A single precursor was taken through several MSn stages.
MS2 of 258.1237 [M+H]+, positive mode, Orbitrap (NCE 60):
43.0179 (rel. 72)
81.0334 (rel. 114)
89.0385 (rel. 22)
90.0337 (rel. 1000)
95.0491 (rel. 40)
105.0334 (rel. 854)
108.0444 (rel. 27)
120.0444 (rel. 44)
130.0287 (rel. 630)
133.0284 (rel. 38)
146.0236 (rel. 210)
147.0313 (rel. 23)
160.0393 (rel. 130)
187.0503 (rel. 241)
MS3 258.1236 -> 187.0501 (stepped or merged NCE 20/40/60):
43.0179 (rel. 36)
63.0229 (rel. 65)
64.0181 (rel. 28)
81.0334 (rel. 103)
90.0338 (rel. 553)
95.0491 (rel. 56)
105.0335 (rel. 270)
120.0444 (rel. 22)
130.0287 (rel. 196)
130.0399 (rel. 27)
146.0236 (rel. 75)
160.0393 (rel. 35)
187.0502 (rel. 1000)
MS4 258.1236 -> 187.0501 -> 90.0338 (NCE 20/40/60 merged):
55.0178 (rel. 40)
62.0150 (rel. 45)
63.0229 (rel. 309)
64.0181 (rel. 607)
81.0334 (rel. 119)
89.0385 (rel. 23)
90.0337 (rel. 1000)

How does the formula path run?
C14H16N3O2+ -(C4H9N)-> C10H7N2O2+ -(C4H3NO2)-> C6H4N+
Which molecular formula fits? C14H15N3O2
Predicted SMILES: Cc1nnc(-c2ccccc2C(=O)N2CCCC2)o1
State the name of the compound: 2-methyl-5-[2-(pyrrolidine-1-carbonyl)phenyl]-1,3,4-oxadiazole
